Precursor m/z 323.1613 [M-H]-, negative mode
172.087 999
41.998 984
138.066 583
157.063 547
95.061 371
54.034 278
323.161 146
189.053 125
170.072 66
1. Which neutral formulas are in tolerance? C22H22F2 (-1.2 ppm), C10H25N6O4P (+3.4 ppm), C17H20N6O (-4.0 ppm), C9H22ClFN10 (-4.8 ppm); 19 CHNOPSFCl formulas within 5 ppm
2. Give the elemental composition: C17H20N6O
3. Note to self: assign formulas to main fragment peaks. 172.087 C10H10N3-, 157.063 C9H7N3-, 138.066 C6H8N3O-, 95.061 C5H7N2-, 41.998 CNO-
4. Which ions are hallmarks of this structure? 41.998 = cyanate
5. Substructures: amide, benzene ring, pyrazole
6. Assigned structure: O=C(NCCc1nnc(-c2ccccc2)n1C)c1cc(C)nn1C
7. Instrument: Orbitrap ID-X
8. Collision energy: 30% (normalized)
